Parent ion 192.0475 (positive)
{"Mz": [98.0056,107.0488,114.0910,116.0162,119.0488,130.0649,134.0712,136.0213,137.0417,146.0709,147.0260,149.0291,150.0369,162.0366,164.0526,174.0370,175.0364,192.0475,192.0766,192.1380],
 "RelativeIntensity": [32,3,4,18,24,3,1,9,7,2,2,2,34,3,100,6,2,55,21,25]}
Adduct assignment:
[M+H-H2O]+
State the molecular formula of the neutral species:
C10H11NO2S
Parent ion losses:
CO (carbon monoxide) to 164.0526
Any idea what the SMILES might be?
O=C(O)C1C2CCC1(c1cscn1)C2
Instrument:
Orbitrap ID-X
Collision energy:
NCE 20
